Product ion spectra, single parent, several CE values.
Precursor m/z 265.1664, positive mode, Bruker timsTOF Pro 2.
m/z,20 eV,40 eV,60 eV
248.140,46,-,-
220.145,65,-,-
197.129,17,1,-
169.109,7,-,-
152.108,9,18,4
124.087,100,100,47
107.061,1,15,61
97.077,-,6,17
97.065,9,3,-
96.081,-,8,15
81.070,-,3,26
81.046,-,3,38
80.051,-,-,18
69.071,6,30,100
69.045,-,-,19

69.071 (C5H9+) becomes the base peak at high energy, while 124.087 (C6H10N3+) holds that role at low energy.
{"adduct": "[M+H]+", "fragments": "248.140 C13H18N3O2+, 220.145 C12H18N3O+, 197.129 C10H17N2O2+, 152.108 C9H14NO+, 124.087 C6H10N3+, 107.061 C6H7N2+, 97.077 C5H9N2+, 96.081 C6H10N+", "formula": "C13H20N4O2", "smiles": "CC(Cn1cccn1)(NC(=O)C1CCCC1)C(N)=O", "name": "2-(cyclopentylformamido)-2-methyl-3-(1H-pyrazol-1-yl)propanamide"}
